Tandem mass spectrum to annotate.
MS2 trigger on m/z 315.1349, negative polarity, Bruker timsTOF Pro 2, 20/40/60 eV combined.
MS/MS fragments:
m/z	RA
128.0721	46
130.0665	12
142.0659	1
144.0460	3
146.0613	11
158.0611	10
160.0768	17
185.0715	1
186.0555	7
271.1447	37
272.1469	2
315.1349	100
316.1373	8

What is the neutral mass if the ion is [M-H]-? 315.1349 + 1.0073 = 316.1422 Da.
46 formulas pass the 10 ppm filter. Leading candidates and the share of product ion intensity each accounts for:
C17H20N2O4 -0.4 ppm, 93%
C10H20N8O2S -2.6 ppm, 93%
C13H16N8O2 +8.1 ppm, 93%
Both C17H20N2O4 and C13H16N8O2 annotate the same product ions, yet the formula is C17H20N2O4 (-0.4 ppm, RDBE 9).
Diagnostic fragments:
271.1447 C16H19N2O2-, loss of carbon dioxide (CO2)
186.0555 C11H8NO2-, loss of C6H11NO2
160.0768 C10H10NO-, loss of C7H9NO3
158.0611 C10H8NO-, loss of C7H11NO3
146.0613 C9H8NO-, loss of C8H11NO3
130.0665 C9H8N-, loss of C8H11NO4
128.0721 C6H10NO2-, loss of C11H9NO2
Substructure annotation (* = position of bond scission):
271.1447 *C1CCCN(C(=O)CN2C(=O)CCc3ccccc32)C1
186.0555 *C(=O)CN1C(=O)CCc2ccccc21
160.0768 *CN1C(=O)CCc2ccccc21
158.0611 *CN1C(=O)CCc2ccccc21
Solution: 1-[2-(2-oxo-1,2,3,4-tetrahydroquinolin-1-yl)acetyl]piperidine-3-carboxylic acid (C17H20N2O4), SMILES O=C(O)C1CCCN(C(=O)CN2C(=O)CCc3ccccc32)C1.
